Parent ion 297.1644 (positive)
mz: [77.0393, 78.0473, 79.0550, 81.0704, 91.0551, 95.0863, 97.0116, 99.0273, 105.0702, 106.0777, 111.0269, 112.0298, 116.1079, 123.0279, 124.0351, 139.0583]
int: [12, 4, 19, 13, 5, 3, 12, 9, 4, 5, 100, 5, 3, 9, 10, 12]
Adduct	[M+H]+
Formula	C15H24N2O2S
Fragments	139.0583 C8H11S+, 111.0269 C6H7S+, 97.0116 C5H5S+, 81.0704 C6H9+, 79.0550 C6H7+
Groups	urea; thiophene
Smiles	Cc1ccc(CC(C)NC(=O)NCCC2CCCO2)s1
Instrument	Bruker timsTOF Pro 2
Collision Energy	60 eV
Ccs	250.1
